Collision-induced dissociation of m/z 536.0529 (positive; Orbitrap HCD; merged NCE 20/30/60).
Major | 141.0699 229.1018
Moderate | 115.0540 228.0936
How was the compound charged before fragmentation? [M+H]+. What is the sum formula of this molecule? C27H22BrNO4S. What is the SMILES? COc1ccc(Br)cc1S(=O)(=O)NC(=O)C=Cc1ccccc1Cc1ccc2ccccc2c1.
